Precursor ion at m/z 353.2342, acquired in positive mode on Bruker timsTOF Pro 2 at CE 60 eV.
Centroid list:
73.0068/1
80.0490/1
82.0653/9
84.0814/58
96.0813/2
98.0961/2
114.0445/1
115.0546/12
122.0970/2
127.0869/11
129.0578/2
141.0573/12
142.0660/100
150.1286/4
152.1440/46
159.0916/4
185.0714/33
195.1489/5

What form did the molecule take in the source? [M+H]+
Which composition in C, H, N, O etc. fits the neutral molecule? C21H28N4O
Canonical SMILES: N(C(=O)NCc1ccc2ncccc2c1)C1CCN(C2CCCC2)CC1
